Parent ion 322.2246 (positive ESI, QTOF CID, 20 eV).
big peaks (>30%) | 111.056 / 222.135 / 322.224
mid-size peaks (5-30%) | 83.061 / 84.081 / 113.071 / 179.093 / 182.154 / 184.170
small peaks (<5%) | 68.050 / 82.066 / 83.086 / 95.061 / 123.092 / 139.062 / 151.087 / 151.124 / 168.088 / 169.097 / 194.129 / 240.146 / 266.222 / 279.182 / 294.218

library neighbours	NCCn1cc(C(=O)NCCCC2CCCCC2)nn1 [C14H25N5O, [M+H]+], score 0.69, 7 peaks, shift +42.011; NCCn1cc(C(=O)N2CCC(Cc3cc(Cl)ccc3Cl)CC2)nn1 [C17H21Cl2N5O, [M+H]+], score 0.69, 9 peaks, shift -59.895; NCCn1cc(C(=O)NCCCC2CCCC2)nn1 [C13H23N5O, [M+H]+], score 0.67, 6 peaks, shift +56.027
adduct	[M+H]+
formula	C16H27N5O2
diagnostic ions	84.081 = tetrahydropyridinium (piperidine type)
smiles	NCCn1cc(C(=O)N2CCC(OCC3CCCC3)CC2)nn1
